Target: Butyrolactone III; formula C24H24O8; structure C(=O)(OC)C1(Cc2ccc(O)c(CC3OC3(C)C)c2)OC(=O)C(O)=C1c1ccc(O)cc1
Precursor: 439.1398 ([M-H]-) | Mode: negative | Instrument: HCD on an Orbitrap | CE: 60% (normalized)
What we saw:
over 30% at m/z 132.022 [C8H4O2-]	145.029 [C9H5O2-]	235.076	236.083.
5 to 30% at m/z 93.035 [C6H5O-]	117.035 [C8H5O-]	189.019 [C10H5O4-]	203.034 [C11H7O4-]	207.081 [C15H11O-]	221.060	263.070 [C17H11O3-]	308.067 [C18H12O5-].
